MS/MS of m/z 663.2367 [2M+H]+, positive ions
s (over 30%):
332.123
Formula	C14H16F3N3O3
Instrument	Bruker timsTOF Pro 2
Collision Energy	20 eV
Ccs	226.4
